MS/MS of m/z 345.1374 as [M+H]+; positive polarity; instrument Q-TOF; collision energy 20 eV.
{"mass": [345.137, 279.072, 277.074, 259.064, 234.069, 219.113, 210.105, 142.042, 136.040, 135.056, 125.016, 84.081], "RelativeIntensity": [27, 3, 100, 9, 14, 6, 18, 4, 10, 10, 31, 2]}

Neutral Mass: 344.1292
Precursor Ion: C19H22ClN2O2+
Fragments: 277.074 C14H14ClN2O2+; 234.069 C13H13ClNO+; 210.105 C12H17ClN+; 135.056 C7H7N2O+; 125.016 C7H6Cl+
Diagnostic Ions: 125.016 = chlorobenzyl
Formula: C19H21ClN2O2
Rdbe: 10
Groups: amide; benzene ring; pyridine; aryl chloride
Smiles: Cc1cc(=O)c(C(=O)N(Cc2ccccc2Cl)C2CCCC2)c[nH]1
